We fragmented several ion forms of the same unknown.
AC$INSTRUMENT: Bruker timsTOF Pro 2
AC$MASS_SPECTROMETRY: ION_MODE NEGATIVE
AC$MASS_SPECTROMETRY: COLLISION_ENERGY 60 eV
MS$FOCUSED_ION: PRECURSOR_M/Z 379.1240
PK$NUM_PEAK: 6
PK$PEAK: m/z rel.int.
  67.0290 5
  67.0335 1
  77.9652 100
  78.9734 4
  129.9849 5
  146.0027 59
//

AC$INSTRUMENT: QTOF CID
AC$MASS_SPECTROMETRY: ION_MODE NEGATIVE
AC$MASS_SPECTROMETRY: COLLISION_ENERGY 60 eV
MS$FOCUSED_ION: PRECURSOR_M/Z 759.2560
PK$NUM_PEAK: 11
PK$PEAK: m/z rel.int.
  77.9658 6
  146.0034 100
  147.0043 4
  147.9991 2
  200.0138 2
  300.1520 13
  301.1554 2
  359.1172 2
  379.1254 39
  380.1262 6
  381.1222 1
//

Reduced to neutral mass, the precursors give 380.1313 from 379.1240 as [M-H]-, 380.1316 from 759.2560 as [2M-H]-.
FORMULA	C17H21FN4O3S
FRAGMENTS	from the [M-H]- precursor, 146.0027 C3H4N3O2S-, 78.9734 HNO2S-, 77.9652 NO2S-, 67.0290 C3H3N2-
SMILES	NS(=O)(=O)c1cnn(CCC(=O)NC(c2ccc(F)cc2)C2CCC2)c1
NAME	N-[cyclobutyl(4-fluorophenyl)methyl]-3-(4-sulfamoyl-1H-pyrazol-1-yl)propanamide
